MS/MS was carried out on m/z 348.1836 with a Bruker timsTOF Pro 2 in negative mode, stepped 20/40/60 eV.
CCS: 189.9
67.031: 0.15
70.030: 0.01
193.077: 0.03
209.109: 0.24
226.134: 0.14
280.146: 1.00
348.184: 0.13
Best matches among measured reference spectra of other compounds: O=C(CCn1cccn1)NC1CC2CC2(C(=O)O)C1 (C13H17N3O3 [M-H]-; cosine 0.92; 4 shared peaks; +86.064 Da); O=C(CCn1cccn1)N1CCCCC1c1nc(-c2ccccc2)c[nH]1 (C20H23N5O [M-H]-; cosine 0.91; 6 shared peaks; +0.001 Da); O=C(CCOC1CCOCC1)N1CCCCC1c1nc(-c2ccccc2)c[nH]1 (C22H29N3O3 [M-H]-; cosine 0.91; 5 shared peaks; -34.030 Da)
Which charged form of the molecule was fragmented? [M-H]-
Suggest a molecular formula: C20H23N5O
Structure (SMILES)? O=C(CCn1ccnc1)N1CCCCC1c1nc(-c2ccccc2)c[nH]1
